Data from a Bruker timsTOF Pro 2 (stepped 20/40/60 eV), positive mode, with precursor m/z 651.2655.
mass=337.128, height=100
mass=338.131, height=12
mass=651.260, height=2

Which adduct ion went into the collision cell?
[2M+Na]+
Q: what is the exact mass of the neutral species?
314.1379
Give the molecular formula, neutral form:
C16H18N4O3
Peak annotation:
337.128 C16H18N4NaO3+
